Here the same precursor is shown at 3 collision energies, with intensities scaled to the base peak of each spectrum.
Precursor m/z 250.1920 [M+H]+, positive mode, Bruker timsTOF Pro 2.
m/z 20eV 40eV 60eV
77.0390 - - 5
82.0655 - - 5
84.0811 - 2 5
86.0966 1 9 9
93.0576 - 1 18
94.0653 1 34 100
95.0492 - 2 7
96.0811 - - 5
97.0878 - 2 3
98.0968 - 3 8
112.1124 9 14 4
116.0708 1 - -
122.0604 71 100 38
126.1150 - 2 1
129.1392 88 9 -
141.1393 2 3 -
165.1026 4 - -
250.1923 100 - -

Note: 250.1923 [C14H24N3O+] is the top peak at low CE, replaced by 94.0653 [C6H8N+] once the energy is high.
{"fragments": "129.1392 C7H17N2+, 122.0604 C7H8NO+, 112.1124 C7H14N+, 94.0653 C6H8N+, 93.0576 C6H7N+", "formula": "C14H23N3O", "smiles": "Cc1ccc(O)c(CN2CCN(C)CC2(C)C)n1", "name": "6-methyl-2-[(2,2,4-trimethylpiperazin-1-yl)methyl]pyridin-3-ol"}
